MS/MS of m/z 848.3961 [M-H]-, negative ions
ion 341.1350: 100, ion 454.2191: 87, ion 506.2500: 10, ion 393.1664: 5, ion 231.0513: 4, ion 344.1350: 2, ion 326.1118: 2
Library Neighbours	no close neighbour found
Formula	C42H51N13O7
Precursor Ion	C42H50N13O7-
Groups	amide, methoxy, tertiary amine, benzene ring, morpholine, imidazole, pyrazole
Name	diABZI STING agonist-1
Smiles	CCn1nc(C)cc1C(=O)Nc1nc2cc(C(N)=O)cc(OC)c2n1CC=CCn1c(NC(=O)c2cc(C)nn2CC)nc2cc(C(N)=O)cc(OCCCN3CCOCC3)c21
Instrument	Orbitrap ID-X
Collision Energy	NCE 30%
